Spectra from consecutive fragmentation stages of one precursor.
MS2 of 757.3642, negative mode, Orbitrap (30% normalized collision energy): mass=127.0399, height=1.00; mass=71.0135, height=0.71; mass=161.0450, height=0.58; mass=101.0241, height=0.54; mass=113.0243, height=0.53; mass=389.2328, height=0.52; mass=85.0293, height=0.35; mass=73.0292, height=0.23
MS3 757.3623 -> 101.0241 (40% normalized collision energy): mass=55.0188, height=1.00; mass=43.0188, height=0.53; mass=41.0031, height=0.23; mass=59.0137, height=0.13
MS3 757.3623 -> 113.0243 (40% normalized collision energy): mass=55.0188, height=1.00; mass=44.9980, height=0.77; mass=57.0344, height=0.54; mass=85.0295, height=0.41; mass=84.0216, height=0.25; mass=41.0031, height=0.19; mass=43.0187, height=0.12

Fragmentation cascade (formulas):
C37H57O16- -(C33H52O13)-> C4H5O3-
C37H57O16- -(C32H52O13)-> C5H5O3-
Question: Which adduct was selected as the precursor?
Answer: [M+HCOO]-
Question: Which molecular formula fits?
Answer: C36H56O14
Question: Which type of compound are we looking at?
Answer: Steroid lactones
Question: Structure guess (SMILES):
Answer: COC1C(O)C(OC2CC(O)C3(C)C(CCC4C3CCC3(C)C(C5=CC(=O)OC5)CCC43O)C2)OC(C)C1OC1OC(CO)C(O)C(O)C1O
Question: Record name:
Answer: Acobioside a
